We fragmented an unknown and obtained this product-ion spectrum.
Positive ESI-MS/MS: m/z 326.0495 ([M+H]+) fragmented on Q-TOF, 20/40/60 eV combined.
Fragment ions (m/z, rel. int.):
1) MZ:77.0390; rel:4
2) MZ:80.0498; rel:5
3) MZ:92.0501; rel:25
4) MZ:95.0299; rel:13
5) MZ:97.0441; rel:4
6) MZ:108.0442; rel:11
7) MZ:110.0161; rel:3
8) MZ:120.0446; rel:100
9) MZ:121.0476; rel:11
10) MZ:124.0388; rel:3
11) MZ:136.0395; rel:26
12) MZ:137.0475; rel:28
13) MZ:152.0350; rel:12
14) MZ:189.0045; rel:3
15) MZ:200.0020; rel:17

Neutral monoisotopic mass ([M+H]+): 326.0495 - 1.0073 = 325.0422 Da
Searched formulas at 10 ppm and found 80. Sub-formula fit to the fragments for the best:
C12H6F3N5O3 -0.2 ppm, 100%
C14H12FNO5S +0.6 ppm, 100%
C12H14F3NO2S2 +1.3 ppm, 100%
C11H10F3NO7 +4.0 ppm, 100%
Both C14H12FNO5S and C12H6F3N5O3 account for the product ions equally. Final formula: C14H12FNO5S (+0.6 ppm, RDBE 9).
Fragment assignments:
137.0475 C7H7NO2+, loss of C7H6FO3S
136.0395 C7H6NO2+, loss of C7H7FO3S
120.0446 C7H6NO+, loss of C7H7FO4S
110.0161 C6H3FO+, loss of C8H10NO4S
108.0442 C6H6NO+, loss of C8H7FO4S
97.0441 C6H6F+, loss of C8H7NO5S
95.0299 C6H4F+, loss of C8H9NO5S
77.0390 C6H5+, loss of C8H8FNO5S; phenyl
Each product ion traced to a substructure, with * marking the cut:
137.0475 *Nc1ccc(C(=O)O)cc1
136.0395 *Nc1ccc(C(=O)O)cc1
120.0446 *Nc1ccc(C(*)=O)cc1
110.0161 *Oc1ccc(F)cc1*
Taken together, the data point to 4-(5-fluoro-2-methoxybenzenesulfonamido)benzoic acid (C14H12FNO5S; COc1ccc(F)cc1S(=O)(=O)Nc1ccc(C(=O)O)cc1).
